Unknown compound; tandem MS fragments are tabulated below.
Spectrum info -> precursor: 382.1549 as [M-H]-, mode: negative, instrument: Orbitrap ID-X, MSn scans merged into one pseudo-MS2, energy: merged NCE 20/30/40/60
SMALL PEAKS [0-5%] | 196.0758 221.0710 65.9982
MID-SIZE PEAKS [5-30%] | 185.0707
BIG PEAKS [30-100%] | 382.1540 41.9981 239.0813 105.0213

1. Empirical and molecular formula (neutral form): C24H21N3O2
2. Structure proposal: O=C(NCCc1c[nH]c2ccccc12)c1cc2occc2n1Cc1ccccc1
